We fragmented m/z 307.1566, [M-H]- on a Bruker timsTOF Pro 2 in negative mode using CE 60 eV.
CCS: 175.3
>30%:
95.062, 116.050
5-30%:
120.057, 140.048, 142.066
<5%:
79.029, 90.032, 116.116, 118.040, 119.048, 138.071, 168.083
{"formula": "C18H20N4O", "smiles": "Cc1[nH]nc(C(=O)N2CCCC2C(C#N)c2ccccc2)c1C"}
